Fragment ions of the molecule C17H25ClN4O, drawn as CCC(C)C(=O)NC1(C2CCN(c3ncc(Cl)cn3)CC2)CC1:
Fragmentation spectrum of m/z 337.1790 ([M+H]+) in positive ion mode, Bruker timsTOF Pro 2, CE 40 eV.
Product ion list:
pk 79.054 6
pk 95.086 7
pk 107.086 12
pk 124.113 34
pk 130.017 18
pk 142.017 23
pk 180.033 7
pk 194.048 47
pk 207.057 6
pk 208.064 8
pk 236.096 100
CCS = 175.8
